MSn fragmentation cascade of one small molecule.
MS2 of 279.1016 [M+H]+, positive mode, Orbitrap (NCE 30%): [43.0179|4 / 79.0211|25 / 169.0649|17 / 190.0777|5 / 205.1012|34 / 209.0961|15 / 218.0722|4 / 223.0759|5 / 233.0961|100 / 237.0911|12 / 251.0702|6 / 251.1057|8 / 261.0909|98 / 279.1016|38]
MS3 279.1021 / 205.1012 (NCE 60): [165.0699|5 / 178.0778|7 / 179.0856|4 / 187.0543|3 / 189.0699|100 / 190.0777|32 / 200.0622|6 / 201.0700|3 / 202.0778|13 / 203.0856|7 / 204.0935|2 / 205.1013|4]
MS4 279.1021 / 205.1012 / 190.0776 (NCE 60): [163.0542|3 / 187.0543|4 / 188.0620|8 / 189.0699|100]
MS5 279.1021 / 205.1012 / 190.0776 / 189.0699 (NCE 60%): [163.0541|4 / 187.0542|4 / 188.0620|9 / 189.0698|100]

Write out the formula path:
C18H15O3+, minus C2H2O3 gives C16H13+, minus CH3 gives C15H10+, minus H gives C15H9+
Q: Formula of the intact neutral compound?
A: C18H14O3
Q: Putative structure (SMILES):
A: Cc1cccc2c3c(ccc12)C1=C(C(=O)C3=O)C(C)CO1
Q: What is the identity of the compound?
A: Dihydrotanshinone I
Q: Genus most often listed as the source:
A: Salvia
